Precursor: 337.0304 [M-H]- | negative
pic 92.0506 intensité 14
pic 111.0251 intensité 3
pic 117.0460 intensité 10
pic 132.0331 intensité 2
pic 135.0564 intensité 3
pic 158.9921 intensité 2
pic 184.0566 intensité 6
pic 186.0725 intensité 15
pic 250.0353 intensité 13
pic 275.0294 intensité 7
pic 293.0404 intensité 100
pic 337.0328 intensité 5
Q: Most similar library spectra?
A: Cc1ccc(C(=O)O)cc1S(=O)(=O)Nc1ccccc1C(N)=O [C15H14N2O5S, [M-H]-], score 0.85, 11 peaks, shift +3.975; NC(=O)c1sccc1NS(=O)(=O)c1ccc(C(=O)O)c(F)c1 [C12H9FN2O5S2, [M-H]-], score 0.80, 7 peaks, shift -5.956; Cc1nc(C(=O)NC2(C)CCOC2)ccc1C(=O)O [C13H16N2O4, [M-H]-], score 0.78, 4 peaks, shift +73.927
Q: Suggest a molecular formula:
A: C14H11FN2O5S
Q: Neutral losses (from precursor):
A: CO2 (carbon dioxide) to 293.0404
Q: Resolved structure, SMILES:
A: c1(F)cc(S(=O)(=O)Nc2ccccc2C(N)=O)ccc1C(=O)O
Q: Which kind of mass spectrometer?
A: Bruker timsTOF Pro 2
Q: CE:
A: stepped 20/40/60 eV
Q: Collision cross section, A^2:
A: 168.6
